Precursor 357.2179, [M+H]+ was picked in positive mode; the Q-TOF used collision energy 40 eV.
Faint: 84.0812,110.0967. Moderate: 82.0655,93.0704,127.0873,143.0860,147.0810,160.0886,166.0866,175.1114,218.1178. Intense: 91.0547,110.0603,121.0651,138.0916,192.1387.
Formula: C21H28N2O3
Groups: amide; methoxy; benzene ring; pyrrolidine
Smiles: CCc1noc(CC)c1CC(=O)N1CCCC1Cc1ccccc1OC
Name: 2-(3,5-diethyl-1,2-oxazol-4-yl)-1-{2-[(2-methoxyphenyl)methyl]pyrrolidin-1-yl}ethan-1-one
